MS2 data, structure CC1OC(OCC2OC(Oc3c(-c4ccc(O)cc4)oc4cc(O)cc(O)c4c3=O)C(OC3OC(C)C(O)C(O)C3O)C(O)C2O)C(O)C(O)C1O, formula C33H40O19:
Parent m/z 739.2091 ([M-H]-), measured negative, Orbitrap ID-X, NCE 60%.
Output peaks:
strong (>30%): 284.032 [C15H8O6-] 255.029 [C14H7O5-] 227.034
medium (5-30%): 285.039 [C15H9O6-] 256.037 [C14H8O5-] 151.003 [C7H3O4-]
weak (<5%): 257.044 [C14H9O5-] 229.050
